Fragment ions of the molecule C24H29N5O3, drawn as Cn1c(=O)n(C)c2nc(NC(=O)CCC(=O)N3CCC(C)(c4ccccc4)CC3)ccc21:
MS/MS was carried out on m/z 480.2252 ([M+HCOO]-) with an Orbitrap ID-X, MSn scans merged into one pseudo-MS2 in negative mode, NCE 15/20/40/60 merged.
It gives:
41.9983=20% (CNO-), 44.9977=48%, 162.0543=94% (C7H6N4O-), 173.0593=7%, 177.0778=29% (C8H9N4O-), 189.0417=10% (C8H5N4O2-), 216.0651=10% (C10H8N4O2-), 231.0885=9% (C11H11N4O2-), 244.0598=33%, 259.0833=50% (C12H11N4O3-), 434.2194=100% (C24H28N5O3-)
